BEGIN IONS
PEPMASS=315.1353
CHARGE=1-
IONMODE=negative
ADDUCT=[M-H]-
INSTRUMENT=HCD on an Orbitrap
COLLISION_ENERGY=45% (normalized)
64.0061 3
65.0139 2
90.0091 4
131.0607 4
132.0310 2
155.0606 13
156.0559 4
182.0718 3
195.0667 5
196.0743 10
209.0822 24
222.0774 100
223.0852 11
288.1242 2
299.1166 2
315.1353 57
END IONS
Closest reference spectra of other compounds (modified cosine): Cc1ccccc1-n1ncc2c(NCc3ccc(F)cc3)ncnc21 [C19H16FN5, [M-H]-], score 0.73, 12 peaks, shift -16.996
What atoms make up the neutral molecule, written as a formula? C18H16N6
Label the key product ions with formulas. 223.0852 C12H9N5-, 222.0774 C12H8N5-, 209.0822 C12H9N4-, 196.0743 C11H8N4-, 195.0667 C11H7N4-
functional_groups: benzene ring; pyridine; pyrazole; pyrimidine
2D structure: Cc1cccc(-n2ncc3c(NCc4cccnc4)ncnc32)c1
